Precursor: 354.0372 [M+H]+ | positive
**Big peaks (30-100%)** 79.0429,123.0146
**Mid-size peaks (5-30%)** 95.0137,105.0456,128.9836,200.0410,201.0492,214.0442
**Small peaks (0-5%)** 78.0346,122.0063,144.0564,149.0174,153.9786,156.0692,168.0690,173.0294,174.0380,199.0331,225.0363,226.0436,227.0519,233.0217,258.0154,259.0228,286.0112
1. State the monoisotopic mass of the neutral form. 353.0293
2. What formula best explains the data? C17H11N3O2S2
3. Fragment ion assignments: 149.0174 C7H5N2S+, 95.0137 C5H3O2+, 79.0429 C5H5N+
4. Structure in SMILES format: O=C(Nc1sc(-c2cccnc2)nc1-c1cccs1)c1ccco1
5. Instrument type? Bruker timsTOF Pro 2
6. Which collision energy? 60 eV
7. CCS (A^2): 185.7
